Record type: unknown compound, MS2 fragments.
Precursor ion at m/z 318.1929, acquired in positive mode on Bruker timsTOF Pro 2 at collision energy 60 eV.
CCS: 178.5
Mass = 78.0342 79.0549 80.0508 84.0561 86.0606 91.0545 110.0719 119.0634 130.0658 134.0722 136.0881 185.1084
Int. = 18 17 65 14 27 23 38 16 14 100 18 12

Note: [M+H]+ assumed; M = 318.1929 - 1.0073 = 317.1856 Da.
Entry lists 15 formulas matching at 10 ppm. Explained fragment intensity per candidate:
C16H23N5O2 +1.4 ppm, 96%
C14H28N3O3P -3.8 ppm, 65%
C14H22F3N5 +9.1 ppm, 81%
With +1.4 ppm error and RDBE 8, C16H23N5O2 fits the fragments better than the alternatives.
Given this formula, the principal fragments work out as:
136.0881 C7H10N3+, loss of C9H14N2O2
134.0722 C7H8N3+, loss of C9H16N2O2
110.0719 C5H8N3+, loss of C11H16N2O2
86.0606 C4H8NO+, loss of C12H16N4O
84.0561 C3H6N3+, loss of C13H18N2O2
80.0508 C5H6N+, loss of C11H18N4O2
78.0342 C5H4N+, loss of C11H20N4O2
Observed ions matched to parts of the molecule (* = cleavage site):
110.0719 *CC(*)c1nc(C)n[nH]1
84.0561 *c1nc(C)n[nH]1
ID: COC1CC(c2nc(C)n[nH]2)N(Cc2noc3c2CCCC3)C1  FORMULA: C16H23N5O2
